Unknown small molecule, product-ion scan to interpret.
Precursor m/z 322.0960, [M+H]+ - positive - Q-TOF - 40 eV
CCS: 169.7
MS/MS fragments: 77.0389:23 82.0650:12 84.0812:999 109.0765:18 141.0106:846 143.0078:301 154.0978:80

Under [M+H]+, neutral M equals 322.0960 - 1.0073 = 321.0887 Da.
Taking C15H16ClN3O3 from the 68 candidates at 10 ppm (+2.2 ppm error, RDBE 9).
Assign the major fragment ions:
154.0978 C7H12N3O+, loss of C8H5ClO2
141.0106 C7H6ClO+, loss of C8H11N3O2
84.0812 C5H10N+, loss of C10H7ClN2O3; tetrahydropyridinium (piperidine type)
Candidate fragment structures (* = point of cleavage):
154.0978 *N1CCCCC1c1ncon1
141.0106 *Cc1ccc(O)cc1Cl
84.0812 *C1CCCCN1*
ID: O=C(Cc1ccc(O)cc1Cl)N1CCCCC1c1ncon1  FORMULA: C15H16ClN3O3
